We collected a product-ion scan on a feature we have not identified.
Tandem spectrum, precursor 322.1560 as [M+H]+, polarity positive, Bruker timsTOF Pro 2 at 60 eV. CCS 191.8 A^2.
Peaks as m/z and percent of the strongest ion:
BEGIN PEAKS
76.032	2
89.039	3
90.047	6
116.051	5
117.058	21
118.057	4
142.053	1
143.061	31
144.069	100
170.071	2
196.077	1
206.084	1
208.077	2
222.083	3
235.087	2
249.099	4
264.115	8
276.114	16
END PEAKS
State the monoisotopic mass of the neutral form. 321.1477
Give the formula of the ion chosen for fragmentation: C19H20N3O2+
Assign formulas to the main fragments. 276.114 C17H14N3O+; 264.115 C16H14N3O+; 144.069 C9H8N2+; 143.061 C9H7N2+; 117.058 C8H7N+; 116.051 C8H6N+; 90.047 C7H6+
Annotation, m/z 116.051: C8H6N+
Losses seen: C2H6O (ethanol) to 276.114
Neutral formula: C19H19N3O2
Total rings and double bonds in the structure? 12
Notes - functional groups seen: amide, benzene ring, imidazole
SMILES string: CCOc1cc(C)ccc1NC(=O)c1cccc(-n2ccnc2)c1
